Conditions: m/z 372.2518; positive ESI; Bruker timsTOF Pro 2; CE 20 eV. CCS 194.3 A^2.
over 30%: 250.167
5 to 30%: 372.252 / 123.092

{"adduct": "[M+H]+", "precursor_ion": "C19H30N7O+", "formula": "C19H29N7O", "smiles": "CNC(=O)c1nc(C)c(C)c(N2CCC(NC(C)c3cc(C)n(C)n3)C2)n1"}
